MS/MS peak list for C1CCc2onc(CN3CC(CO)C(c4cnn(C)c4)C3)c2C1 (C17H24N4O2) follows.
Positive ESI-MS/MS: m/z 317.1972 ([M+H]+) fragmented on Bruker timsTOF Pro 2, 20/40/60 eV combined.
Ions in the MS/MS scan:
95.0607[0.33] | 121.0765[0.17] | 135.0920[0.09] | 138.1018[0.11] | 151.0868[0.10] | 164.1187[0.09] | 194.1293[0.63] | 317.1982[1.00]
